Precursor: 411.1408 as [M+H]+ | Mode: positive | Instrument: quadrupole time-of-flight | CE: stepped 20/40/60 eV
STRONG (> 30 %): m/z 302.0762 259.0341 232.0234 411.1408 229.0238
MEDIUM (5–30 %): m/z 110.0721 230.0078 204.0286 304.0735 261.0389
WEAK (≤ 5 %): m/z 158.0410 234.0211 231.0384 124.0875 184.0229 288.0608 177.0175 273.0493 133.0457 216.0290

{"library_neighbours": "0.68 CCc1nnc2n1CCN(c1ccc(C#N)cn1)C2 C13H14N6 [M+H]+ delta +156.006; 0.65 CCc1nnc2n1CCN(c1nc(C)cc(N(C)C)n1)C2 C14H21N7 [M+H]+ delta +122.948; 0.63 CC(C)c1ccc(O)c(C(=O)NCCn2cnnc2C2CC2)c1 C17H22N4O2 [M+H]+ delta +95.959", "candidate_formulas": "C19H18N6O5 (-0.8 ppm), C27H22O2S (-1.3 ppm), C20H19FN6OS (+2.5 ppm); 196 CHNOPSFCl formulas within 10 ppm", "formula": "C20H19FN6OS", "fragments": "302.0762 C15H13FN3OS+; 259.0341 C13H8FN2OS+; 231.0384 C12H8FN2S+; 230.0078 C12H5FNOS+; 229.0238 C12H6FN2S+", "smiles": "c1(F)ccc(-c2cc3nc(CN(C)Cc4nnc5n4CCC5)[nH]c(=O)c3s2)cc1"}
